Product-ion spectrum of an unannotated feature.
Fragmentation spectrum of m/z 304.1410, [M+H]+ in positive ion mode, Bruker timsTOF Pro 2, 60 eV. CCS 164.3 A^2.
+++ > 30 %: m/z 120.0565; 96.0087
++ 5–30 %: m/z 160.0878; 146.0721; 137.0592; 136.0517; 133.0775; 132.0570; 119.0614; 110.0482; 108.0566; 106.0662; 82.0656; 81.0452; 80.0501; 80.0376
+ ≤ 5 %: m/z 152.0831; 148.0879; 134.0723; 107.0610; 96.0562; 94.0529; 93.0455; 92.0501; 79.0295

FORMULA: C14H17N5O3
SMILES: COC1CC(CNC(=O)c2cocn2)N(c2ccncn2)C1
NAME: N-{[(2R,4R)-4-methoxy-1-(pyrimidin-4-yl)pyrrolidin-2-yl]methyl}-1,3-oxazole-4-carboxamide
